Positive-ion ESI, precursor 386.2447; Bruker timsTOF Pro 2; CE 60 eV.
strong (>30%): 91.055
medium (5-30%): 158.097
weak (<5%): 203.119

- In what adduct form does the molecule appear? [M+H]+
- Calculate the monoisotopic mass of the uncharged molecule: 385.2365
- Neutral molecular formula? C22H31N3O3
- Any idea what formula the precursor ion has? C22H32N3O3+
- MS2 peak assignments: 158.097 C11H12N+, 91.055 C7H7+
- Marker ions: 91.055 = benzyl/tropylium
- Anyone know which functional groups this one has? amide; tertiary amine; benzene ring; piperidine; pyrrolidine
- Write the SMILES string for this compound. C(N)(=O)C1CCC(C(=O)N2CCC3(CCCCO3)CC2)N1Cc1ccccc1
- Title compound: rac-(2R,5S)-1-benzyl-5-{1-oxa-9-azaspiro[5.5]undecane-9-carbonyl}pyrrolidine-2-carboxamide
